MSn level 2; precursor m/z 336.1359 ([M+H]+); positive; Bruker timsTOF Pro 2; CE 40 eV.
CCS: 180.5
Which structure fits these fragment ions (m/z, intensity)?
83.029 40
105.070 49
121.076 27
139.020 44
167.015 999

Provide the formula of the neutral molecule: C16H18FN3O4
What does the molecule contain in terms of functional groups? carboxylic acid; amide; benzene ring; aryl fluoride
Can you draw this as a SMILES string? CC(NC(=O)c1ccc(C(=O)O)cc1F)c1nc(C(C)(C)C)no1
